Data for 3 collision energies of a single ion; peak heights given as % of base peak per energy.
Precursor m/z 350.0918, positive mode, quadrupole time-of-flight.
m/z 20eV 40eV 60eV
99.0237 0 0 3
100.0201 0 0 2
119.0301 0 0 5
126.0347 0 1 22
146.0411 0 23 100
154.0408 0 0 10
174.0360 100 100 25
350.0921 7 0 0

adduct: [M+H]+
fragments: 174.0360 C10H5FNO+
formula: C17H11F4N3O
smiles: O=C(c1cc(F)cc2cccnc12)N(CC(F)(F)F)c1ccccn1
